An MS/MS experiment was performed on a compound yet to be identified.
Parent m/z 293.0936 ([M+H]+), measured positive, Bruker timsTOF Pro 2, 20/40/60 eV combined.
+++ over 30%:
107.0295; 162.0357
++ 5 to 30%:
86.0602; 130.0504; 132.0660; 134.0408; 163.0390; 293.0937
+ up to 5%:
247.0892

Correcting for [M+H]+, the parent compound comes out at 293.0936 - 1.0073 = 292.0863 Da.
49 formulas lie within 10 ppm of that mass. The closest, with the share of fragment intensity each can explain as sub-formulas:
C14H13FN2O4 +1.3 ppm, 100%
C8H14FN6O3P +4.9 ppm, 100%
C12H10F2N6O -7.2 ppm, 94%
Result: C14H13FN2O4 (+1.3 ppm, RDBE 9). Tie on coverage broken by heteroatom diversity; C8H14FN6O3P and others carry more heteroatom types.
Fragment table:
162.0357 C9H5FNO+, loss of C5H9NO3
134.0408 C8H5FN+, loss of C6H9NO4
132.0660 C5H10NO3+, loss of C9H4FNO
130.0504 C5H8NO3+, loss of C9H6FNO
86.0602 C4H8NO+, loss of C10H6FNO3
Fragment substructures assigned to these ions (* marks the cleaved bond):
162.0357 *C(=O)c1cc2c(F)cccc2[nH]1
134.0408 *c1cc2c(F)cccc2[nH]1
132.0660 *N1CCOC(C(=O)O)C1
130.0504 *N1CCOC(C(=O)O)C1
Taken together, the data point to 4-(4-fluoro-1H-indole-2-carbonyl)morpholine-2-carboxylic acid (C14H13FN2O4; O=C(O)C1CN(C(=O)c2cc3c(F)cccc3[nH]2)CCO1).
